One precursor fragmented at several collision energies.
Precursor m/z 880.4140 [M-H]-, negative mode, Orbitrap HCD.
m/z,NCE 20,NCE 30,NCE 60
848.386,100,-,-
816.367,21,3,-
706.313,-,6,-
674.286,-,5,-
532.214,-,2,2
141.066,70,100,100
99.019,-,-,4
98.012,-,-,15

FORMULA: C49H55N9O7
CLASS: Amino acids, peptides, and analogues
SMILES: C(=O)(C(NC(=O)OC)C(C)C)N1CCCC1c1ncc(-c2ccc3c(c2)OC(c2ccccc2)n2c-3cc3cc(-c4cnc(C5CCCN5C(=O)C(NC(=O)OC)C(C)C)[nH]4)ccc32)[nH]1
NAME: Elbasvir
